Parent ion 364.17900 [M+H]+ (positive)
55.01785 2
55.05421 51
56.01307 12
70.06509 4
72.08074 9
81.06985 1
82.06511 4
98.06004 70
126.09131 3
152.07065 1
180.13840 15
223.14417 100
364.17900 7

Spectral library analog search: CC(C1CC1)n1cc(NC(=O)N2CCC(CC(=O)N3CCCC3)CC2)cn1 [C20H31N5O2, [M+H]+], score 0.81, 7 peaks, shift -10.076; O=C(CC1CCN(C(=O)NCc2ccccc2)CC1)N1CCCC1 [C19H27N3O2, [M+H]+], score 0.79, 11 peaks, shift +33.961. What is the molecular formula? C19H26ClN3O2. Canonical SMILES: Cc1ccc(Cl)cc1NC(=O)N1CCC(CC(=O)N2CCCC2)CC1. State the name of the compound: N-(5-CHLORO-2-METHYLPHENYL)-4-[2-OXO-2-(PYRROLIDIN-1-YL)ETHYL]PIPERIDINE-1-CARBOXAMIDE. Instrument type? Orbitrap ID-X, MSn scans merged into one pseudo-MS2. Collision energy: NCE 15/20/40/60 merged.
